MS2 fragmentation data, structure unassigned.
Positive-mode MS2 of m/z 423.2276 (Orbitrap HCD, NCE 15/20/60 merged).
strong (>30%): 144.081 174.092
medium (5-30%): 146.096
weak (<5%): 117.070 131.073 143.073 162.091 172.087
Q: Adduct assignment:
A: [M+H]+
Q: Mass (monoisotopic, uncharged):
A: 422.2206
Q: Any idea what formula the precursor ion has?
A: C25H31N2O4+
Q: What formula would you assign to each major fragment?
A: 174.092 C11H12NO+, 146.096 C10H12N+, 144.081 C10H10N+
Q: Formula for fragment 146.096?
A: C10H12N+
Q: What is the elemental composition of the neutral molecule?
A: C25H30N2O4
Q: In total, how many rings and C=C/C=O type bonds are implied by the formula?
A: 12
Q: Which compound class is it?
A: Phenylpiperidines
Q: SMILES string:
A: CCOC1CCN(Cc2c(OC)cc(C)c3[nH]ccc23)C(c2ccc(C(=O)O)cc2)C1
Q: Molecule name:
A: Iptacopan
